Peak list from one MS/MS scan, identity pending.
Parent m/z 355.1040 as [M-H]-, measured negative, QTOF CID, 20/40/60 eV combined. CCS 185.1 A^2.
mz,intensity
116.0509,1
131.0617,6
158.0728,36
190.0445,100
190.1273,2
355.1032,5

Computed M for [M-H]-: 355.1040 + 1.0073 = 356.1113
99 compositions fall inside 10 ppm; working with C18H17FN4OS (+1.6 ppm; RDBE 12).
Observed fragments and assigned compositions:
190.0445 C9H8N3S-, loss of C9H8FNO
158.0728 C9H8N3-, loss of C9H8FNOS
Observed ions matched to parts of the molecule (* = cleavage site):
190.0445 *Sc1nncn1-c1ccccc1C
158.0728 *c1nncn1-c1ccccc1C
This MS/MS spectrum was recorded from Cc1ccccc1-n1cnnc1SCCC(=O)Nc1ccccc1F, which has the formula C18H17FN4OS.
